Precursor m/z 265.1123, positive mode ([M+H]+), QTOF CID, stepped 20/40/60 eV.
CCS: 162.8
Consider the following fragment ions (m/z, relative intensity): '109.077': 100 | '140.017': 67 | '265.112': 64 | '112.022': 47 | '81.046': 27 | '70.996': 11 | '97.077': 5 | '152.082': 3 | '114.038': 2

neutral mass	264.1045
precursor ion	C12H17N4OS+
fragments	140.017 C6H6NOS+; 112.022 C5H6NS+; 109.077 C6H9N2+
formula	C12H16N4OS
rdbe	7
groups	amide, imidazole, thiazole
smiles	c1(CNC(=O)c2sc(C)nc2C)nccn1CC
name	N-[(1-ethyl-1H-imidazol-2-yl)methyl]-2,4-dimethyl-1,3-thiazole-5-carboxamide
